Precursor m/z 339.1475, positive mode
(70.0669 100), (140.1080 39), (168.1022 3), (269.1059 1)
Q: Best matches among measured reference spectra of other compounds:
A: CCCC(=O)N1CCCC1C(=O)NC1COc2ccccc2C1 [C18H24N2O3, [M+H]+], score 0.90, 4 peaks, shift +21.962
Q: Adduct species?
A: [M+H]+
Q: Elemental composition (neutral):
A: C17H23ClN2O3
Q: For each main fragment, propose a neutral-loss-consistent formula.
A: 168.1022 C9H14NO2+; 140.1080 C8H14NO+; 70.0669 C4H8N+
Q: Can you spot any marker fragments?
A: 70.0669 = pyrrolinium (proline/pyrrolidine immonium)
Q: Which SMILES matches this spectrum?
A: C1CCC(C(=O)NCCOc2ccc(Cl)cc2)N1C(=O)C(C)C
Q: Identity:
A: N-[2-(4-chlorophenoxy)ethyl]-1-(2-methylpropanoyl)pyrrolidine-2-carboxamide
Q: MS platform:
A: Bruker timsTOF Pro 2
Q: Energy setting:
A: 40 eV
Q: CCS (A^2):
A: 179.6
